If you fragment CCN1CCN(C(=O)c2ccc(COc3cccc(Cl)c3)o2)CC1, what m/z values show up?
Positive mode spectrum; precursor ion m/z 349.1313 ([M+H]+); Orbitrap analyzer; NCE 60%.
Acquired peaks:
**big peaks (> 30 %)** 108.0203,111.0914,136.0755,151.0626,179.0941
**mid-size peaks (5–30 %)** 58.0649,72.0805,177.0785
